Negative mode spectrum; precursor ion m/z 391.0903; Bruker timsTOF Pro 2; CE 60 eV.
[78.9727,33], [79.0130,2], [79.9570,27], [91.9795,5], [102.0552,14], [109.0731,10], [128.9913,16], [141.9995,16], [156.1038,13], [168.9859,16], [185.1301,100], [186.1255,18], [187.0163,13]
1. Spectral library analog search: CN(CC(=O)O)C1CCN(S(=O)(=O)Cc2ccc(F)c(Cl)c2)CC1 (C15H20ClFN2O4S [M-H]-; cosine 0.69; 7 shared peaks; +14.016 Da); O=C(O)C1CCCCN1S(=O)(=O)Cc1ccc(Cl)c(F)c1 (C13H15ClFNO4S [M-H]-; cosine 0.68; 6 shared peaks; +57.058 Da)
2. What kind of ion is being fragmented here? [M-H]-
3. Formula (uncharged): C16H22ClFN2O4S
4. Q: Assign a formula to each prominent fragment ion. 185.1301 C9H17N2O2-; 128.9913 C6H3ClF-; 79.9570 O3S-
5. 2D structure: CCN(CC(=O)O)C1CCN(S(=O)(=O)Cc2ccc(F)c(Cl)c2)CC1
